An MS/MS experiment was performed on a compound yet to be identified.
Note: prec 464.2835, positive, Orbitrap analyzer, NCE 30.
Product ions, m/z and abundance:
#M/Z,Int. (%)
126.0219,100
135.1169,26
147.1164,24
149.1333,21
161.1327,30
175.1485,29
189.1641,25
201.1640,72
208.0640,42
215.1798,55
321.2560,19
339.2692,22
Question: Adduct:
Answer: [M+H-2H2O]+
Question: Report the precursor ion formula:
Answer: C26H42NO4S+
Question: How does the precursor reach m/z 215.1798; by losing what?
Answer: C10H19NO4S
Question: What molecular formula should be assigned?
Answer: C26H45NO6S
Question: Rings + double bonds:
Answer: 5
Question: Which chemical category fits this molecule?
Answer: Bile acids, alcohols and derivatives
Question: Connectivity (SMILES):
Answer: CC(CCC(=O)NCCS(=O)(=O)O)C1CCC2C3C(O)CC4CC(O)CCC4(C)C3CCC12C
Question: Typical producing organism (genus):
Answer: Homo
